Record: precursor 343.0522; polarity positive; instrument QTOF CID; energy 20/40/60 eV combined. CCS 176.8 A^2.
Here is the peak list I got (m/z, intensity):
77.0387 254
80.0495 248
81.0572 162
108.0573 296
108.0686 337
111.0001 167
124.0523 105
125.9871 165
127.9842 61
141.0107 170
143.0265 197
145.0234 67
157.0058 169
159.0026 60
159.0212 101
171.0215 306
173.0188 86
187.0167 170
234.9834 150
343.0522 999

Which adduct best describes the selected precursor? [M+H]+. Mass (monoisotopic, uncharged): 342.0441. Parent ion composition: C14H16ClN2O4S+. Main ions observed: 171.0215 C8H8ClO2+, 108.0686 C6H8N2+, 77.0387 C6H5+. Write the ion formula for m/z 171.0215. C8H8ClO2+. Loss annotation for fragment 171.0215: C6H8N2O2S. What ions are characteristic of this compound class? 77.0387 = phenyl. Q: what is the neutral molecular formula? C14H15ClN2O4S. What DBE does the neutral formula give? 8. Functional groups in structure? methoxy; aniline nitrogen; sulfonamide; benzene ring; pyridine; aryl chloride. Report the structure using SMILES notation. COc1cc(S(=O)(=O)Nc2cc(C)ccn2)c(OC)cc1Cl. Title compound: 4-chloro-2,5-dimethoxy-N-(4-methylpyridin-2-yl)benzene-1-sulfonamide.
